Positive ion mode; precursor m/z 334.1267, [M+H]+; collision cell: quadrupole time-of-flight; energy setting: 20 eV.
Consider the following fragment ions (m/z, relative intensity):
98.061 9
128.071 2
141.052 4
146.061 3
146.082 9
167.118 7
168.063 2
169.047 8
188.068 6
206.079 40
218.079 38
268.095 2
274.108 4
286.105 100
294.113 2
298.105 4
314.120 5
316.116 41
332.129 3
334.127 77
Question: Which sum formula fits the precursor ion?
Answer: C15H19F3NO4+
Question: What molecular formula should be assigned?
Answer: C15H18F3NO4
Question: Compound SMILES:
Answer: C(O)C(NC(=O)C1(O)CCOCC1)c1ccccc1C(F)(F)F
Question: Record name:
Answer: 4-hydroxy-N-{2-hydroxy-1-[2-(trifluoromethyl)phenyl]ethyl}oxane-4-carboxamide
